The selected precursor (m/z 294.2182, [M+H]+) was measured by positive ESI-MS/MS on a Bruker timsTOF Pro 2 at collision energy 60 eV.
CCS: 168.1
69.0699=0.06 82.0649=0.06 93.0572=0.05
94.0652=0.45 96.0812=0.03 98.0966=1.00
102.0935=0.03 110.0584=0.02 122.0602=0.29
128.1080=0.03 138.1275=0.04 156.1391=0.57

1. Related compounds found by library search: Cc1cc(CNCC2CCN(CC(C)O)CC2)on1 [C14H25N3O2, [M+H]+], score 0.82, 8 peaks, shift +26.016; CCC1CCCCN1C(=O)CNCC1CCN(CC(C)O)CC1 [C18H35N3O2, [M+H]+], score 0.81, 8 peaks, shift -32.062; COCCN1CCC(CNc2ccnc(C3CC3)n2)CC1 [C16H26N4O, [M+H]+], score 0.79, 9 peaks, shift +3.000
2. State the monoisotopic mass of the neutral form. 293.2103
3. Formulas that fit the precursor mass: C13H28FN3O3 (-1.9 ppm), C16H27N3O2 (+2.0 ppm), C15H32ClNO2 (-4.2 ppm), C11H28ClN7 (+5.0 ppm); 8 CHNOPSFCl formulas within 10 ppm
4. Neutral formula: C16H27N3O2
5. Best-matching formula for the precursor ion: C16H28N3O2+
6. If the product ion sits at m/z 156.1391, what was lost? C7H10N2O
7. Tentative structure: Cc1ccc(O)c(CNCC2CCN(CC(C)O)CC2)n1
